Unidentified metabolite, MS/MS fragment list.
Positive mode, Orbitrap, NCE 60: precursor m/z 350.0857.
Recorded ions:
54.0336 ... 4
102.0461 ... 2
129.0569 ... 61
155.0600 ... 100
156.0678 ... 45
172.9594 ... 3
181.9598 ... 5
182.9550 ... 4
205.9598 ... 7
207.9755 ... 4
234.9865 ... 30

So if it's [M+H]+, the molecule itself is 350.0857 - 1.0073 = 349.0784 Da.
Elemental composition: C16H20BrN3O, -1.6 ppm, RDBE 8.
Explained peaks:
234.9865 C10H8BrN2+, loss of C6H13NO
205.9598 C9H5BrN+, loss of C7H16N2O
156.0678 C10H8N2+, loss of C6H13BrNO
155.0600 C10H7N2+, loss of C6H14BrNO
54.0336 C3H4N+, loss of C13H17BrN2O
Likely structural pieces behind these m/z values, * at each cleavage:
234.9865 *Cc1cnn(-c2ccc(Br)cc2)c1
156.0678 *Cc1cnn(-c2ccc(*)cc2)c1
155.0600 *Cc1cnn(-c2ccc(*)cc2)c1
Solution: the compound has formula C16H20BrN3O and SMILES CCC1CN(Cc2cnn(-c3ccc(Br)cc3)c2)CC1O.
